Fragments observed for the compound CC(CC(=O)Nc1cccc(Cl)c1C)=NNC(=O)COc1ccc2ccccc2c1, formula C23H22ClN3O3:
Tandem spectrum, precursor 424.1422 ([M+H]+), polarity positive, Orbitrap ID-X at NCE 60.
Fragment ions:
peaks <- data.frame(mz = c(99.0550, 157.0647, 129.0696, 111.0550, 83.0600, 185.0600, 155.0603, 145.0646),
  ab = c(1000, 681, 679, 280, 190, 182, 160, 114))
